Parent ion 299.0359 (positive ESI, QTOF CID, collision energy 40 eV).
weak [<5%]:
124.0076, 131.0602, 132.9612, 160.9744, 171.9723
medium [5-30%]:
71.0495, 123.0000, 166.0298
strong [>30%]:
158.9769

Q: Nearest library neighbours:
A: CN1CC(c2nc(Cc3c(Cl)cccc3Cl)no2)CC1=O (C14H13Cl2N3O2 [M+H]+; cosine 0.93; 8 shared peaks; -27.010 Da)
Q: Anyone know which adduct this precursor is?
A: [M+H]+
Q: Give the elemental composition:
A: C13H12Cl2N2O2
Q: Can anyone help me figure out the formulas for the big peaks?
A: 158.9769 C7H5Cl2+, 123.0000 C7H4Cl+, 71.0495 C4H7O+
Q: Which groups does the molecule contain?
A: benzene ring; aryl chloride
Q: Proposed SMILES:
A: Clc1cccc(Cl)c1Cc1noc(C2CCCO2)n1
